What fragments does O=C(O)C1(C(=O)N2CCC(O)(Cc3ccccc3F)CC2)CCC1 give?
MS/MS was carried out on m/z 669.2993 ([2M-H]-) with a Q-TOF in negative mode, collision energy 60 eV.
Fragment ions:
98.0615 43 C5H8NO-
109.0458 100 C7H6F-
159.0816 2 C11H11O-
270.1503 13 C17H20NO2-
